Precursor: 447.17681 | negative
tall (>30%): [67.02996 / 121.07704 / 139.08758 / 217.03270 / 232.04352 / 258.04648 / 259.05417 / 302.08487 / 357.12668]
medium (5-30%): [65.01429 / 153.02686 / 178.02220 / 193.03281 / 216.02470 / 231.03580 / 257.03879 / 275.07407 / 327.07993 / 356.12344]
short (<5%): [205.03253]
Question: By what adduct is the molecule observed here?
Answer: [M-H]-
Question: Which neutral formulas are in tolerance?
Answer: C18H32F3O7P (+0.7 ppm), C21H23F3N6O2 (+1.4 ppm), C17H37ClN2O5S2 (+1.9 ppm); 103 CHNOPSFCl formulas within 5 ppm
Question: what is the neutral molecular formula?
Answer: C21H23F3N6O2
Question: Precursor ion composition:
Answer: C21H22F3N6O2-
Question: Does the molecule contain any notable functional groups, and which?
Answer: alcohol; aniline nitrogen; benzene ring; imidazole; pyrimidine; aryl fluoride
Question: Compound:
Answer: Tanzisertib
Question: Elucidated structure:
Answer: OC1CCC(Nc2ncc3nc(Nc4c(F)cc(F)cc4F)n(C4CCOC4)c3n2)CC1
Question: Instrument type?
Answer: Orbitrap ID-X
Question: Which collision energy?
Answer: NCE 60
